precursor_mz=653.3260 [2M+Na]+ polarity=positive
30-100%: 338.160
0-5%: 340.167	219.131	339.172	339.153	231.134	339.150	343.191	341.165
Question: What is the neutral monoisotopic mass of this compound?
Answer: 315.1695
Question: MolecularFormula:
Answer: C16H21N5O2
Question: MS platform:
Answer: Bruker timsTOF Pro 2
Question: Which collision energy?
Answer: stepped 20/40/60 eV
Question: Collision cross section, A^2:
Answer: 251.4
